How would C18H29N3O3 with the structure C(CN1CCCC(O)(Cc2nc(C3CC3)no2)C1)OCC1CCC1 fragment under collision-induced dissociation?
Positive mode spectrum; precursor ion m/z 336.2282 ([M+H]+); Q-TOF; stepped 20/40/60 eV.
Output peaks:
m/z|intensité|attribution
336.2292|100.0|C18H30N3O3+
318.2188|9.9|C18H28N3O2+
250.1557|5.9|C13H20N3O2+
212.1653|8.3|C12H22NO2+
208.1706|29.0|C13H22NO+
180.1394|4.3|C11H18NO+
140.1080|3.3|C8H14NO+
126.0923|15.9|C7H12NO+
124.1130|2.9|C8H14N+
96.0818|5.2|C6H10N+
